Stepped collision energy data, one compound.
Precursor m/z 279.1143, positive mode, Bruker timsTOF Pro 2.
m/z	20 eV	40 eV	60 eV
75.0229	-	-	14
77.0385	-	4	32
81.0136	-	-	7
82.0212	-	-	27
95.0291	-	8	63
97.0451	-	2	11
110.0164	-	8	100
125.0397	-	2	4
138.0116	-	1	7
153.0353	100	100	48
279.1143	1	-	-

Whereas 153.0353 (C8H6FO2+) is the most intense fragment under gentle conditions, 110.0164 (C6H3FO+) prevails under harsh ones.
ADDUCT	[M+H]+
FRAGMENTS	153.0353 C8H6FO2+; 110.0164 C6H3FO+; 97.0451 C6H6F+; 95.0291 C6H4F+; 82.0212 C5H3F+; 77.0385 C6H5+; 75.0229 C6H3+
FORMULA	C14H15FN2O3
SMILES	CN(Cc1cc(C)on1)C(=O)c1ccc(OC)cc1F
NAME	2-fluoro-4-methoxy-N-methyl-N-[(5-methyl-1,2-oxazol-3-yl)methyl]benzamide
